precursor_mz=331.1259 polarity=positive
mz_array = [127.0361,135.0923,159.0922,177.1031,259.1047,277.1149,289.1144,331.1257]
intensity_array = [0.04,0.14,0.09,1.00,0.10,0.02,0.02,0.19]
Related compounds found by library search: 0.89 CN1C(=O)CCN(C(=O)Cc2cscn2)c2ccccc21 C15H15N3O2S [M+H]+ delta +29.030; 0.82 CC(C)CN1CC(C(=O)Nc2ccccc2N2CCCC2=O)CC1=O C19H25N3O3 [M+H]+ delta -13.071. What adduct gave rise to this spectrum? [M+H]+. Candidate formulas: C18H16F2N2O2 (+1.9 ppm), C8H23ClN8S2 (+3.2 ppm), C21H15FN2O (+5.4 ppm), C12H21ClF2N2O4 (+8.6 ppm), C11H21F2N2O5P (+9.1 ppm); 66 CHNOPSFCl formulas within 10 ppm. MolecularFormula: C18H16F2N2O2. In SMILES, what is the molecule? CN1C(=O)CCN(C(=O)Cc2cccc(F)c2F)c2ccccc21. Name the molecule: 5-[2-(2,3-difluorophenyl)acetyl]-1-methyl-2,3,4,5-tetrahydro-1H-1,5-benzodiazepin-2-one. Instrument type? Bruker timsTOF Pro 2. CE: 20 eV. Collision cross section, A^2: 170.4.
